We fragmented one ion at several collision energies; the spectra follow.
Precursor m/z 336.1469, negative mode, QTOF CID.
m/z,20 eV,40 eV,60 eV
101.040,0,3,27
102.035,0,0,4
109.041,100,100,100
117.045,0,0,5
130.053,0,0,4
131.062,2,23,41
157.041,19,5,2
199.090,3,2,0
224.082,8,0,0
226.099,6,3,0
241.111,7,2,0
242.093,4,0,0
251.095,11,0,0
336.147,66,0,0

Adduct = [M-H]-
Fragments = 157.041 C9H5N2O-; 131.062 C8H7N2-; 109.041 C5H5N2O-
Formula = C18H19N5O2
Smiles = O=C(Cc1n[nH]c2ccccc12)N1CCCC1c1noc(C2CC2)n1
Name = 1-[2-(5-cyclopropyl-1,2,4-oxadiazol-3-yl)pyrrolidin-1-yl]-2-(1H-indazol-3-yl)ethan-1-one
